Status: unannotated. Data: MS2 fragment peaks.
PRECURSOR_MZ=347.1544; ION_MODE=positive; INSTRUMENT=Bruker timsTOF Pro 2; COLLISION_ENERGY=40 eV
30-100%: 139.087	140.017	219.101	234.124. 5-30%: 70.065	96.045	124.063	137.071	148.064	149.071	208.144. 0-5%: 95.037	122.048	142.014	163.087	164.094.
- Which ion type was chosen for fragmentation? [M+H]+
- Suggest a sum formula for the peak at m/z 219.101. C11H13N3O2+
- Are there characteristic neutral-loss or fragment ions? 70.065 = pyrrolinium (proline/pyrrolidine immonium)
- Formula: C17H22N4O2S
- Number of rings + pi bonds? 9
- Compound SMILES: Cc1cscc1NC(=O)N1CCC(Oc2cccnc2N(C)C)C1
